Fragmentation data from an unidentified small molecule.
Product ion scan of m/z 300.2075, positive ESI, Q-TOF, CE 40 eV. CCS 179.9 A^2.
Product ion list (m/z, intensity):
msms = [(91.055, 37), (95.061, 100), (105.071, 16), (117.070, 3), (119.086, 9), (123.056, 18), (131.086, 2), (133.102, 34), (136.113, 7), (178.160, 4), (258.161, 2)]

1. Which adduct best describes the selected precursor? [M+H]+
2. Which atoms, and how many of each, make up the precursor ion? C18H26N3O+
3. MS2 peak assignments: 133.102 C10H13+, 123.056 C6H7N2O+, 105.071 C8H9+, 95.061 C5H7N2+, 91.055 C7H7+
4. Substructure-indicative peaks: 91.055 = benzyl/tropylium
5. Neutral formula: C18H25N3O
6. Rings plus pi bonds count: 8
7. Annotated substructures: amide, benzene ring, pyrazole
8. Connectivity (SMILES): CC(C)c1ccc(CCCNC(=O)Cc2cnn(C)c2)cc1
